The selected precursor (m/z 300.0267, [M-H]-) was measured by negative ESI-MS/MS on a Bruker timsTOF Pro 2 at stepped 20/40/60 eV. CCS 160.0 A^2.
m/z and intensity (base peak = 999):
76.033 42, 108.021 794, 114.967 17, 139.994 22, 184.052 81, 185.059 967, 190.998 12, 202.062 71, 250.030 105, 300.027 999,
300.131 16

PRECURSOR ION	C11H8F2N3O3S-
FRAGMENTS	250.030 C10H8N3O3S-, 185.059 C10H7N3O-, 184.052 C10H6N3O-
FORMULA	C11H9F2N3O3S
SMILES	O=C(Nc1cc[nH]n1)c1ccc(S(=O)(=O)C(F)F)cc1
